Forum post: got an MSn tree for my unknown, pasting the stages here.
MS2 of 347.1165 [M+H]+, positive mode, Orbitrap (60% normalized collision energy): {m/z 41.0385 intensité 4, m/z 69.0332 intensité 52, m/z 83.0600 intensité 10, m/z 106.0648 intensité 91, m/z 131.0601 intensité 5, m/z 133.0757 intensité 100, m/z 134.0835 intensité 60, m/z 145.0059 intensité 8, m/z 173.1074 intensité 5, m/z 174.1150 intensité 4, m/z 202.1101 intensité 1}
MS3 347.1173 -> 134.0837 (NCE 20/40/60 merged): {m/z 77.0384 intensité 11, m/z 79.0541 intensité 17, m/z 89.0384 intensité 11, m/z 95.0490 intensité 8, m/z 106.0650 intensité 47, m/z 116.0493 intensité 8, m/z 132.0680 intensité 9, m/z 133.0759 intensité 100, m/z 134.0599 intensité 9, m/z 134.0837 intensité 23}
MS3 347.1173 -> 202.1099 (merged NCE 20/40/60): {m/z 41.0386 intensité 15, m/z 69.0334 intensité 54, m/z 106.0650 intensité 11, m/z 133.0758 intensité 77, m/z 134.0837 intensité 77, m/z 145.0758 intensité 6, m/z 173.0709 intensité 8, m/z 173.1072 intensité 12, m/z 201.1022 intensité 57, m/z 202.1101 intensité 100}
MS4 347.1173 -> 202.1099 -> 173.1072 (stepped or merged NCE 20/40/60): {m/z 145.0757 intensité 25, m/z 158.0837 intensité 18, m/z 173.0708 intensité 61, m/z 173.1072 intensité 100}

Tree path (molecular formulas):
C16H19N4O3S+ -(C8H9N2O3S)-> C8H10N2+
C16H19N4O3S+ -(C4H5N2O2S)-> C12H14N2O+ -(CHO)-> C11H13N2+
Question: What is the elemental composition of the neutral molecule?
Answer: C16H18N4O3S
Question: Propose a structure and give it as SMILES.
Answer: Cn1cc(S(=O)(=O)Nc2ccc3c(c2)N(C(=O)C2CC2)CC3)cn1
